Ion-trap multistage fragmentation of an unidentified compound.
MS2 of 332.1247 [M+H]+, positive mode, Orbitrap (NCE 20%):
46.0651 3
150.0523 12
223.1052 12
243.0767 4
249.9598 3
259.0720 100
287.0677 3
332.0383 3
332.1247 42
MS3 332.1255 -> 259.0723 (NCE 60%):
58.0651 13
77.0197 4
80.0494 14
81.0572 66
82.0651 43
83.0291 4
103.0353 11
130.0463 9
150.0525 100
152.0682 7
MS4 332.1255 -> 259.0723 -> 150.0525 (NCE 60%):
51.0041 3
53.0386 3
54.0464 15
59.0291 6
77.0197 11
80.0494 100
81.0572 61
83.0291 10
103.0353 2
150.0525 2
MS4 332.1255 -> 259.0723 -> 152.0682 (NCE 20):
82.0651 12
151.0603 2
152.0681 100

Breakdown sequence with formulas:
C11H21F3N3O3S+ -(C3H7NO)-> C8H14F3N2O2S+ -(C2H7NO2S)-> C6H7F3N+
C11H21F3N3O3S+ -(C3H7NO)-> C8H14F3N2O2S+ -(C2H5NO2S)-> C6H9F3N+
- Based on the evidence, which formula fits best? C11H20F3N3O3S
- Which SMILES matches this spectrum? CCNC(=O)CN1CC(C(F)(F)F)C(S(=O)(=O)N(C)C)C1
